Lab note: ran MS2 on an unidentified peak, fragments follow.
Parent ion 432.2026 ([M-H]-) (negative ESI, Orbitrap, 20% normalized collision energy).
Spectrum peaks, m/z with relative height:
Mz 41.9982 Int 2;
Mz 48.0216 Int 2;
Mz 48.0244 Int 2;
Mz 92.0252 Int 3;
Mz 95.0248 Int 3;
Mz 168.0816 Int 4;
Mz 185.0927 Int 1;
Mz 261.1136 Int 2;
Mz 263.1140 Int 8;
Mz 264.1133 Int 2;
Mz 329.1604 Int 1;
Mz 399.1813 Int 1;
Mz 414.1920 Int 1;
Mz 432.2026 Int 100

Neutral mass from [M-H]-: 432.2026 + 1.0073 = 433.2099 Da.
Exam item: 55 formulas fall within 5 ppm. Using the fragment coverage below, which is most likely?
C18H28N9O2P -1.1 ppm, 90%
C15H37FN5O2PS2 -2.7 ppm, 78%
C24H27N5O3 -3.5 ppm, 94%
Final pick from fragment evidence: C24H27N5O3, at -3.5 ppm, RDBE 14.
Candidate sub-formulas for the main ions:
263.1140 C12H15N4O3-, loss of C12H11N
168.0816 C12H10N-, loss of C12H16N4O3
Fragment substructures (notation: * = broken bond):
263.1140 *c1ncc(C(=O)NCCCCCCC(=O)NO)cn1
168.0816 *N(c1ccccc1)c1ccccc1
With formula C24H27N5O3, the structure that explains the spectrum is O=C(CCCCCCNC(=O)c1cnc(N(c2ccccc2)c2ccccc2)nc1)NO.
